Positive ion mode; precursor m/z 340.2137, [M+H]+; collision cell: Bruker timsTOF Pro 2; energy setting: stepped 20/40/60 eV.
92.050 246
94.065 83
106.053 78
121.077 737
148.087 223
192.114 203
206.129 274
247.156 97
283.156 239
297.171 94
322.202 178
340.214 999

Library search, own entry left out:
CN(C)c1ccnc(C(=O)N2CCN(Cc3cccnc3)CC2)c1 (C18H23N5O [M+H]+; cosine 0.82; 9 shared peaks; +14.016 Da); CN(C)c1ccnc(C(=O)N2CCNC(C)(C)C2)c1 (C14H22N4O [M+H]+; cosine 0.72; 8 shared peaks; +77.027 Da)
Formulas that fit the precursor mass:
C11H27ClFN9 (+0.7 ppm), C19H25N5O (+1.5 ppm), C19H33NS2 (+2.9 ppm), C13H27F2N5O3 (-5.2 ppm), C15H31ClFN3O2 (-7.3 ppm); 22 CHNOPSFCl formulas within 10 ppm
Which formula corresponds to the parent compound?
C19H25N5O
Write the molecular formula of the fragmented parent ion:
C19H26N5O+
Note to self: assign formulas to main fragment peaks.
283.156 C16H19N4O+, 206.129 C11H16N3O+, 148.087 C8H10N3+, 121.077 C7H9N2+, 92.050 C6H6N+
What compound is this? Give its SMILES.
CC1CN(Cc2cccnc2)CCN1C(=O)c1cc(N(C)C)ccn1
